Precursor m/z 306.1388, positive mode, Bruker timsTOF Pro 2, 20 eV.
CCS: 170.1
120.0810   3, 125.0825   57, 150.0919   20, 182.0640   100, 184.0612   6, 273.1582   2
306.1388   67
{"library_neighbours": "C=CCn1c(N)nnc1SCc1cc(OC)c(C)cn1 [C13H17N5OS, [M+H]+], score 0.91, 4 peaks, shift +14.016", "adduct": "[M+H]+", "formula": "C14H19N5OS", "fragments": "182.0640 C9H12NOS+, 150.0919 C9H12NO+, 125.0825 C5H9N4+", "smiles": "C=CCn1c(N)nnc1SCc1ncc(C)c(OC)c1C"}
